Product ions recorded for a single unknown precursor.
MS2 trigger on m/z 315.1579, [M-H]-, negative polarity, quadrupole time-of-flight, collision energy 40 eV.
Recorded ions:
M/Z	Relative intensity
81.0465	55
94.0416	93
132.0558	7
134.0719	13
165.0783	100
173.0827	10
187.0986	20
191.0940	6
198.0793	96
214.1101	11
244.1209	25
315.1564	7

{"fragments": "244.1209 C12H14N5O-; 214.1101 C11H12N5-; 198.0793 C10H8N5-; 187.0986 C10H11N4-; 165.0783 C7H9N4O-; 134.0719 C7H8N3-; 94.0416 C4H4N3-; 81.0465 C4H5N2-", "formula": "C15H20N6O2", "rdbe": "9", "groups": "amide, aniline nitrogen, pyrazole", "smiles": "CCNC(=O)c1ccc(NC2CCOC2c2ccnn2C)nn1"}
